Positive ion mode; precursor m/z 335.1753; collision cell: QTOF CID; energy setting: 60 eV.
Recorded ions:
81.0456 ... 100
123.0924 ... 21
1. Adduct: [M+H]+
2. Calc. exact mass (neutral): 334.1673
3. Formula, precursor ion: C16H24ClN6+
4. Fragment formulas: 123.0924 C7H11N2+; 81.0456 C4H5N2+
5. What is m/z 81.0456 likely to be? C4H5N2+
6. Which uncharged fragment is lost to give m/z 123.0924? C9H13ClN4
7. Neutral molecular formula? C16H23ClN6
8. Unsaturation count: 8
9. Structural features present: tertiary amine, pyrazole, pyrimidine, aryl chloride
10. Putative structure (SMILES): C1CN(Cc2cnn(CCC)c2)CCN(c2ncc(Cl)cn2)C1
